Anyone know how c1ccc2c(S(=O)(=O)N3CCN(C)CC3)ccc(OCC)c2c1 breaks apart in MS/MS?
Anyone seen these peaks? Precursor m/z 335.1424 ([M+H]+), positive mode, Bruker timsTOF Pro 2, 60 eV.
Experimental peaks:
70.0652,2% [C4H8N+] / 77.0384,5% [C6H5+] / 89.0385,3% / 99.0924,3% [C5H11N2+] / 103.0545,22% / 105.0339,16% / 115.0547,100% [C9H7+] / 131.0498,37% / 143.0499,64% [C10H7O+] / 159.0447,43% / 171.0816,3% [C12H11O+]
